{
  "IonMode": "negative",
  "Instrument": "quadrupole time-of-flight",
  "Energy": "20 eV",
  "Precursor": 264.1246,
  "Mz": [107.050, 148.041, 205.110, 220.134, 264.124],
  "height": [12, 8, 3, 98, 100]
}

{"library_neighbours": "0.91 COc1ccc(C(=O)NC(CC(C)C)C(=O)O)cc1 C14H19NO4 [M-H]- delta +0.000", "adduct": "[M-H]-", "formula": "C14H19NO4", "fragments": "220.134 C13H18NO2-; 148.041 C8H6NO2-; 107.050 C7H7O-", "neutral_losses": "CO2 (carbon dioxide) to 220.134", "smiles": "O=C(NC(C(=O)O)C(C)(C)C)c1ccc(OC)cc1"}
